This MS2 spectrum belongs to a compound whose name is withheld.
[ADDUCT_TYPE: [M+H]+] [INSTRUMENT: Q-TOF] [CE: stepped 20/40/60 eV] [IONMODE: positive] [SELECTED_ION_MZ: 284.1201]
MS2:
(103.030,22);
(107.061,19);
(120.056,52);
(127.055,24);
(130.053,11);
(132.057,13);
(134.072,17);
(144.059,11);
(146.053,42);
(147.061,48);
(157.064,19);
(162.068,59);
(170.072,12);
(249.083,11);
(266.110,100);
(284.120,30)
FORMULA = C16H14FN3O
SMILES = N#Cc1cccnc1N1CC(O)CC1c1ccc(F)cc1
